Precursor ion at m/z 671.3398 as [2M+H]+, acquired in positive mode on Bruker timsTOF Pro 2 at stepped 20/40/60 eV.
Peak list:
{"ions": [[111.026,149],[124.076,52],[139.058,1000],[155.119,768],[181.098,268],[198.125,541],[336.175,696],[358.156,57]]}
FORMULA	C17H25N3O2S
GROUPS	lactam; urea; piperidine; thiophene
SMILES	CCC(NC(=O)N1CCCC2C(=O)N(C)CC21)c1csc(C)c1
